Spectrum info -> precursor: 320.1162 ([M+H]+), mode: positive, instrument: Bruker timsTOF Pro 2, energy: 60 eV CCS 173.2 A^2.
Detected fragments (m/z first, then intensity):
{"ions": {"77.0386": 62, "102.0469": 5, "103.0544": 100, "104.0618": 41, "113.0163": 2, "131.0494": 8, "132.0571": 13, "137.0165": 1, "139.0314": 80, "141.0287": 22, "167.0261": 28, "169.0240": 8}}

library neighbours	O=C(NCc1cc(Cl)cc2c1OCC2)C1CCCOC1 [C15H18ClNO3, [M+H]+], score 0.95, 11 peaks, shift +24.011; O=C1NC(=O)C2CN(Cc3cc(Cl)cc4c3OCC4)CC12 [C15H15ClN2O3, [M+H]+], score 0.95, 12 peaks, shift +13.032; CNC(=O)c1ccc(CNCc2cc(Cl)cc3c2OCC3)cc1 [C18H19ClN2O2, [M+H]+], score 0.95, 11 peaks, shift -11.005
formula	C16H18ClN3O2
fragments	167.0261 C9H8ClO+; 139.0314 C8H8Cl+; 104.0618 C8H8+; 103.0544 C8H7+; 77.0386 C6H5+
smiles	OC1CC(NCc2cc(Cl)cc3c2OCC3)C1n1cccn1
